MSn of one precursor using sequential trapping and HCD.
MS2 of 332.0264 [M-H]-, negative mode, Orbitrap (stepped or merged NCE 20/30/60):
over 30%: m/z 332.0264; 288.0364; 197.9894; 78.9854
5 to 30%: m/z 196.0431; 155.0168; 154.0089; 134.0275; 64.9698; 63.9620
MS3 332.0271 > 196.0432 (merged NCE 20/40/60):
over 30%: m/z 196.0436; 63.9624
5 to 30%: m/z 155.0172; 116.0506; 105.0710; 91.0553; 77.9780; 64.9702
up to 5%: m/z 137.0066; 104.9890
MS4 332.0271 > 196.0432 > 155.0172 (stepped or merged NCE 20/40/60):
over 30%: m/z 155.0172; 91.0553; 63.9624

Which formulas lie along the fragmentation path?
C12H14NO6S2- -(C3H4O4S)-> C9H10NO2S- -(C2H3N)-> C7H7O2S-
Question: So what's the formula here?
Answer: C12H15NO6S2
Question: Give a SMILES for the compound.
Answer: C(=O)(O)c1ccc(S(=O)(=O)N2CCS(=O)(=O)CC2)c(C)c1
